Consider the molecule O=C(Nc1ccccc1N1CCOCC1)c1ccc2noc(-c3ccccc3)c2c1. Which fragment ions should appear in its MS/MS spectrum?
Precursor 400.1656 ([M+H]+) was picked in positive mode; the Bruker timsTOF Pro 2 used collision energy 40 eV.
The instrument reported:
# MZ | Height | assignment
139.055 | 4 | 
166.066 | 33 | C12H8N+
194.061 | 14 | C13H8NO+
221.048 | 4 | C14H7NO2+
222.056 | 100 | C14H8NO2+
